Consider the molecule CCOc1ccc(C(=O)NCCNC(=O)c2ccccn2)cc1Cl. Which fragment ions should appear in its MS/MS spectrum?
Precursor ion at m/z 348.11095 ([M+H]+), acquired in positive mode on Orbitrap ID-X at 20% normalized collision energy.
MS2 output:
FAINT [0-5%]: 154.98933, 307.10788
MODERATE [5-30%]: 149.07080, 226.06308, 330.10037, 348.11075
INTENSE [30-100%]: 148.08672, 183.02069
